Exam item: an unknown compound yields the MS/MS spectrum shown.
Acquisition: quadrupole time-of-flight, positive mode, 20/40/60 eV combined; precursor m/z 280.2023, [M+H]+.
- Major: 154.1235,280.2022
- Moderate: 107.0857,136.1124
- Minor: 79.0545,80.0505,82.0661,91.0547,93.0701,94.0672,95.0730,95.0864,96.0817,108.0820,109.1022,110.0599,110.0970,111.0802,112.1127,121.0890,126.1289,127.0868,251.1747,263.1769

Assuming [M+H]+, subtracting the adduct gives 280.2023 - 1.0073 = 279.1950 Da for the neutral.
Against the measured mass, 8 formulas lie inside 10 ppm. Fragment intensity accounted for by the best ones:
C8H25N9S -1.2 ppm, 25%
C15H25N3O2 +1.2 ppm, 99%
C8H22FN9O +6.8 ppm, 48%
Unlike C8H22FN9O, C15H25N3O2 can explain m/z 154.1235, namely as C9H16NO+.
Assigned: C15H25N3O2; ppm error +1.2; rings + double bonds 5.
Proposed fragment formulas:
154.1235 C9H16NO+, loss of C6H10N2O
136.1124 C9H14N+, loss of C6H12N2O2
110.0970 C7H12N+, loss of C8H14N2O2
110.0599 C6H8NO+, loss of C9H18N2O
107.0857 C8H11+, loss of C7H15N3O2
95.0864 C7H11+, loss of C8H15N3O2
91.0547 C7H7+, loss of C8H19N3O2
Bond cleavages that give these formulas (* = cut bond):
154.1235 *C(=O)CC(C)C1CCNCC1
110.0970 *C(C)C1CCNCC1
110.0599 *c1c(CC)noc1C
Thus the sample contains N-(3-ethyl-5-methyl-1,2-oxazol-4-yl)-3-(piperidin-4-yl)butanamide (C15H25N3O2), drawn as CCc1noc(C)c1NC(=O)CC(C)C1CCNCC1.
